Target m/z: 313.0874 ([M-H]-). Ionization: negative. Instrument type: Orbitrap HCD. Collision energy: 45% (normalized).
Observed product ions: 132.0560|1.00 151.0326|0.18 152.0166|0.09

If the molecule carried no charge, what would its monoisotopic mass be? 314.0950. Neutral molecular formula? C14H14N6OS. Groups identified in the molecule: amide; pyridine; thiophene. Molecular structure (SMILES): Cc1sc(-n2cnnn2)c(C(=O)NCc2ccccn2)c1C.
